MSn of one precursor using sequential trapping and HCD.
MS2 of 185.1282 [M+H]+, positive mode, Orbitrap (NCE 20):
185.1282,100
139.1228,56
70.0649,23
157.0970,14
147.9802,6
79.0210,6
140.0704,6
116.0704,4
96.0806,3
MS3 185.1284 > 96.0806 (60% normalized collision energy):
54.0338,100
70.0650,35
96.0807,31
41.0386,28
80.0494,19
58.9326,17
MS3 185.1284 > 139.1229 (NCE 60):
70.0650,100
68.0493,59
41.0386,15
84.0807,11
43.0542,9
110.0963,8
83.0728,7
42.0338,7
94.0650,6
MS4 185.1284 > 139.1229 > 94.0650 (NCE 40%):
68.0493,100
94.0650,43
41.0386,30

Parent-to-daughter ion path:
C9H17N2O2+ -(C3H7NO2)-> C6H10N+
C9H17N2O2+ -(CH2O2)-> C8H15N2+ -(C2H7N)-> C6H8N+
Formula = C9H16N2O2
Smiles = O=C(O)C1CCCN1C1CCNC1
